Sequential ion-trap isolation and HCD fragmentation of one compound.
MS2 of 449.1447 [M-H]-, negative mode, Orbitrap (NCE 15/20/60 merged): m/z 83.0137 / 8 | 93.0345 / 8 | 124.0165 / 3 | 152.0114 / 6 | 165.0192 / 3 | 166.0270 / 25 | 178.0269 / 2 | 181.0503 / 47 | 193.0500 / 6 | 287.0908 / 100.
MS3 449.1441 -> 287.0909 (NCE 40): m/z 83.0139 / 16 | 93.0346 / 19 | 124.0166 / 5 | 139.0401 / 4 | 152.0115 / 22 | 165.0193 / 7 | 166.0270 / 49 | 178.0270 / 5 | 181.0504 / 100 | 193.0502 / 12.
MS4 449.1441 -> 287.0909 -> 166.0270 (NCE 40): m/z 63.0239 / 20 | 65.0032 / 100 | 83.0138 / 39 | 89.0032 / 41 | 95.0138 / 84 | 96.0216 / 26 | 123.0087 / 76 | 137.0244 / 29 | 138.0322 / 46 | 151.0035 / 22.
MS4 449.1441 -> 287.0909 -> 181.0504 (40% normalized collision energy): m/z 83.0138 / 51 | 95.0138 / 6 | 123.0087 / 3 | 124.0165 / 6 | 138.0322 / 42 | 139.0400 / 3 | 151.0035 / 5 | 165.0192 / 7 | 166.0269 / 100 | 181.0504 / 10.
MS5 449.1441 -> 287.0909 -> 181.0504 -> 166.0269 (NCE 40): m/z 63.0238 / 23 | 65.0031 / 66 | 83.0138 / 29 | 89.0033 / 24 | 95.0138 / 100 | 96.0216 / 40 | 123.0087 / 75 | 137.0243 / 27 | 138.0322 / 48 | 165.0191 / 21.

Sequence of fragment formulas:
C22H25O10- -(C6H10O5)-> C16H15O5- -(C8H9O)-> C8H6O4-
C22H25O10- -(C6H10O5)-> C16H15O5- -(C7H6O)-> C9H9O4- -(CH3)-> C8H6O4-
Formula	C22H26O10
Smiles	COc1ccc(CCC(=O)c2c(O)cc(O)cc2OC2OC(CO)C(O)C(O)C2O)cc1
Name	4-Methoxyphlorizin
